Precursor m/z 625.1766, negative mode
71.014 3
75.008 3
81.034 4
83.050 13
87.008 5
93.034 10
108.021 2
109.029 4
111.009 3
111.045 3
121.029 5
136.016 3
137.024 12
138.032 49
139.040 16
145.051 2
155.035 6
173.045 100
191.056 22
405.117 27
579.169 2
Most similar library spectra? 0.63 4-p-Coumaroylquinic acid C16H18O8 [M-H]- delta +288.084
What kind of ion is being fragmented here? [M+HCOO]-
Formulas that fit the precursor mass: C24H29F5N4O5S (+0.9 ppm), C27H37ClF3O4PS (-1.2 ppm), C27H32O14 (-1.4 ppm), C20H35ClF6N2O6S (-4.2 ppm); 372 CHNOPSFCl formulas within 5 ppm
What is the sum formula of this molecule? C27H32O14
Note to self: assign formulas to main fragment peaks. 405.117 C20H21O9-; 191.056 C7H11O6-; 173.045 C7H9O5-; 139.040 C7H7O3-; 138.032 C7H6O3-; 137.024 C7H5O3-; 93.034 C6H5O-; 83.050 C5H7O-
Lost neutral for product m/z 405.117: C8H12O7
Class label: Organooxygen compounds / Carbohydrates and carbohydrate conjugates
What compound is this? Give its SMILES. O=C(OCC1OC(Oc2ccc(O)cc2COC(=O)C2(O)C(O)CCC(O)C2O)C(O)C(O)C1O)c1ccccc1
Instrument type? Orbitrap ID-X
CE: merged NCE 15/20/60
